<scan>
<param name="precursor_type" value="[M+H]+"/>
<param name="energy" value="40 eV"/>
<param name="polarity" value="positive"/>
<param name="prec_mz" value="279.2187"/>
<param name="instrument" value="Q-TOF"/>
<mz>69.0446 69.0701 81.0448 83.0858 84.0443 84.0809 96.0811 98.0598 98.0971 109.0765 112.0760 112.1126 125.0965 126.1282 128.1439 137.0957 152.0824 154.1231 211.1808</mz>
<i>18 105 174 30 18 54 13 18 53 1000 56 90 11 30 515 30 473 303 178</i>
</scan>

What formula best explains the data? C15H26N4O. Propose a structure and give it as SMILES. CC1(C)CCCN(C(=O)NCCCn2cccn2)CC1.
